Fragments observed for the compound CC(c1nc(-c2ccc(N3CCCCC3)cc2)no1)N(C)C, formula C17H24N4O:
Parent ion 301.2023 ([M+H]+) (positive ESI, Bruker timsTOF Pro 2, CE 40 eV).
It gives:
(70.0668, 22) [C4H8N+]
(72.0814, 300) [C4H10N+]
(119.0608, 62) [C7H7N2+]
(131.0609, 883)
(145.0753, 28) [C9H9N2+]
(174.0678, 114) [C9H8N3O+]
(187.1237, 999)
(230.1294, 178) [C13H16N3O+]
CCS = 184.7
